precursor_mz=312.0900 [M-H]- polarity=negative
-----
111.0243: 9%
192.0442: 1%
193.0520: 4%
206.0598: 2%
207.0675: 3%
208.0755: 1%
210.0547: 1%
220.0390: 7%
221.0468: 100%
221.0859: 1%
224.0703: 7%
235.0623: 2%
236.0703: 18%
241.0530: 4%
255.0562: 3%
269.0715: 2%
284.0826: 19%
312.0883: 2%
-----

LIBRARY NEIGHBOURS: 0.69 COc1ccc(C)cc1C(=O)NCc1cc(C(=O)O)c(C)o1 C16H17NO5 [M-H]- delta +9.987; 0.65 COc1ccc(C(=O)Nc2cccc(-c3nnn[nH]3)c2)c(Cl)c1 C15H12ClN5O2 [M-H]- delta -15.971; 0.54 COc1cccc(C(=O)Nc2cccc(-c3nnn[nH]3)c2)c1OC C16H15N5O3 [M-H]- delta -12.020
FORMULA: C15H12FN5O2
PRECURSOR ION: C15H11FN5O2-
GROUPS: amide; methoxy; benzene ring; aryl fluoride
SMILES: COc1ccc(C(=O)Nc2cccc(-c3nn[nH]n3)c2)c(F)c1
INSTRUMENT: Orbitrap ID-X
COLLISION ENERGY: NCE 30%
